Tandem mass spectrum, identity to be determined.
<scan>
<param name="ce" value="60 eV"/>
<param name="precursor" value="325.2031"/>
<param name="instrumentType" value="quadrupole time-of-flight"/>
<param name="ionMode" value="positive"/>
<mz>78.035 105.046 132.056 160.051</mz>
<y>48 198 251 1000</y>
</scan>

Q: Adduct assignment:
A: [M+H]+
Q: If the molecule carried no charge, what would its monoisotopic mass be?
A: 324.1950
Q: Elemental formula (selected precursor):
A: C19H25N4O+
Q: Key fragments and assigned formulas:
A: 160.051 C8H6N3O+; 132.056 C7H6N3+; 78.035 C5H4N+
Q: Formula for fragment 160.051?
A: C8H6N3O+
Q: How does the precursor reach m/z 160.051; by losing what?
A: C11H19N
Q: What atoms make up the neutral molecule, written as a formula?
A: C19H24N4O
Q: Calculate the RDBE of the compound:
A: 10
Q: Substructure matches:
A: amide, pyrazole, pyrimidine
Q: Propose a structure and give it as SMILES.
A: Cc1ccn2ncc(C(=O)N(CC3CC4C=CC3C4)C(C)C)c2n1
